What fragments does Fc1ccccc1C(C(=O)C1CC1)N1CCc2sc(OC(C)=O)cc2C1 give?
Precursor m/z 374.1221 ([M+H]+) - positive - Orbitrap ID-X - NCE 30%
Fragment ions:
[206.097, 100] [C12H13FNO+] [177.071, 38] [C11H10FO+] [149.076, 5] [C10H10F+] [135.060, 2] [C9H8F+]
